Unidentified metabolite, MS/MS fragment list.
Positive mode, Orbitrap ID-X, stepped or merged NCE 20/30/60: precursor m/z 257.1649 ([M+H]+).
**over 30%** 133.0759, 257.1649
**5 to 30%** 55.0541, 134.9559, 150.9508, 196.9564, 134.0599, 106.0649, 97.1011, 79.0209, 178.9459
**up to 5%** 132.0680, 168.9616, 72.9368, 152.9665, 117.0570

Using [M+H]+, the arithmetic 257.1649 - 1.0073 gives 256.1576 Da for M.
Filtering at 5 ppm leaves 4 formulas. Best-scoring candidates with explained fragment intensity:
C16H20N2O +0.2 ppm, 72%
C6H18F2N8O +1.8 ppm, 65%
C13H21FN2O2 -4.2 ppm, 18%
For C16H20N2O, m/z 97.1011 corresponds to C7H13+; C6H18F2N8O offers no such fragment.
Formula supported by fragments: C16H20N2O, +0.2 ppm, RDBE 8.
Fragment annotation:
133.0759 C8H9N2+, loss of C8H12O
132.0680 C8H8N2+, loss of C8H13O
106.0649 C7H8N+, loss of C9H13NO
97.1011 C7H13+, loss of C9H8N2O
55.0541 C4H7+, loss of C12H14N2O
Match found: C16H20N2O / O=C(CC1CCCCC1)Nc1cccc2[nH]ccc12
